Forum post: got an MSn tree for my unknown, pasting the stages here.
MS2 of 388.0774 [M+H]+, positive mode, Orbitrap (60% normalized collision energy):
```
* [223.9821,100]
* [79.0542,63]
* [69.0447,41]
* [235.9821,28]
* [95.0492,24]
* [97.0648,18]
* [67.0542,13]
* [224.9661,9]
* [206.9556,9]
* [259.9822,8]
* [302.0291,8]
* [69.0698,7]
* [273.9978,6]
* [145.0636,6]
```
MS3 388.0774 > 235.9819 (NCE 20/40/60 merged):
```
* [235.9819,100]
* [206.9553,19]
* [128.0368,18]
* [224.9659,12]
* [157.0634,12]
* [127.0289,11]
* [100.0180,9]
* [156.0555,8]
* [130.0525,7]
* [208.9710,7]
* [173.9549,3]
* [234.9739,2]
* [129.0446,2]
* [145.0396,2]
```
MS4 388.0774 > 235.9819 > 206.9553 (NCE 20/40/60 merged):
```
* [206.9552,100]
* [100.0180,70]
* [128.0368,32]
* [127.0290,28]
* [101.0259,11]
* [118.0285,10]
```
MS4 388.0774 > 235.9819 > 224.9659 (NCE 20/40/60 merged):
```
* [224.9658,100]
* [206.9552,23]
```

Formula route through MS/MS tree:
C17H19BrN5O+ -(C8H12N2O)-> C9H7BrN3+ -(CH3N)-> C8H4BrN2+
Molecular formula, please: C17H18BrN5O. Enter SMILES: OC1CC(Cn2ccnc2)CC1Nc1nccc2c(Br)cncc12.
